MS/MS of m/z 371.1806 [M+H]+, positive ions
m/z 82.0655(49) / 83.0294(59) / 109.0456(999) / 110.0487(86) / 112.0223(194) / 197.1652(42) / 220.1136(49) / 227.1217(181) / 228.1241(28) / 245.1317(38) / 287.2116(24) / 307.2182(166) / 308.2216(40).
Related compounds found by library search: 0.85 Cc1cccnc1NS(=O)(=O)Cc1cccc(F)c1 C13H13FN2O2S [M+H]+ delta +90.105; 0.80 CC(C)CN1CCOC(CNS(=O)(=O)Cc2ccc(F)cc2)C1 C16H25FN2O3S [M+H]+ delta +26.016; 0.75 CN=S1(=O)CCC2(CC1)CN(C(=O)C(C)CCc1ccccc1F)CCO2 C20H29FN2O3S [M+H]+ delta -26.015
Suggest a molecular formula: C18H27FN2O3S
Parent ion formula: C18H28FN2O3S+
Resolved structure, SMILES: CC(C)C(C)NC(=O)C1CCN(S(=O)(=O)Cc2ccc(F)cc2)CC1
Record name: 1-[(4-fluorophenyl)methanesulfonyl]-N-(3-methylbutan-2-yl)piperidine-4-carboxamide
MS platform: Bruker timsTOF Pro 2
Energy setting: 20/40/60 eV combined
Collision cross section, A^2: 186.2
